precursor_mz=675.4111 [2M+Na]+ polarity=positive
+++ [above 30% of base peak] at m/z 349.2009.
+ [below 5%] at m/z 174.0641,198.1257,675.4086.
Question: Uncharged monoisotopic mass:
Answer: 326.2107
Question: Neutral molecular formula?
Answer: C19H26N4O
Question: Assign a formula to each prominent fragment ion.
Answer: 349.2009 C19H26N4NaO+
Question: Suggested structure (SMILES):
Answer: CC(C)c1cccc2c1CCN(C(=O)Nc1ccn(C(C)C)n1)C2
Question: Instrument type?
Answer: Bruker timsTOF Pro 2
Question: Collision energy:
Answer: 20/40/60 eV combined
Question: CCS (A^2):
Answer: 275.7
